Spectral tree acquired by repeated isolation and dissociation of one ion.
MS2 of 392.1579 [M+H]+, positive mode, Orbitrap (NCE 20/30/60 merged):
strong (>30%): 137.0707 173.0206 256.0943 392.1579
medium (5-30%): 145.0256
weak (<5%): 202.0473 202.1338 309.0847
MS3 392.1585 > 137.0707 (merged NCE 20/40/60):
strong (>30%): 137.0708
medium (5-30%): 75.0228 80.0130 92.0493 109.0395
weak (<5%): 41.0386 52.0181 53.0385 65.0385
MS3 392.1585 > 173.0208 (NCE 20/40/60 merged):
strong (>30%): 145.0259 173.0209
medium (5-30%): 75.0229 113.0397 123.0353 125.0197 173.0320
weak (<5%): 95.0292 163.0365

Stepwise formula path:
C20H21F3N3O2+ -(C13H12F3NO)-> C7H9N2O+
C20H21F3N3O2+ -(C12H17N3O)-> C8H4F3O+
1. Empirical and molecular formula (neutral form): C20H20F3N3O2
2. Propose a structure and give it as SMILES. O=C(c1cccc(C(F)(F)F)c1)N1CCC(n2nc(C3CC3)ccc2=O)CC1
